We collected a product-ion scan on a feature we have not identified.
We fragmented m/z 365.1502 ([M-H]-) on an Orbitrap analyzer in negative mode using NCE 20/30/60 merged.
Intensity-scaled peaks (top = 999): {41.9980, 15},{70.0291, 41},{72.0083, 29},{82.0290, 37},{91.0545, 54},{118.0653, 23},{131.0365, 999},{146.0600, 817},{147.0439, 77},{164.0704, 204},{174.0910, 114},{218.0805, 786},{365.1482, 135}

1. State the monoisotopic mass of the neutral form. 366.1580
2. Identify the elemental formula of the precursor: C21H21N2O4-
3. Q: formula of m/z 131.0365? C8H5NO-
4. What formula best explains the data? C21H22N2O4
5. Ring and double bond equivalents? 12
6. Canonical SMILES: c1cc(OC)c2c(c1)ccn2CCC(=O)NC(Cc1ccccc1)C(=O)O
7. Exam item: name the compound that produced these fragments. EiM08-13459
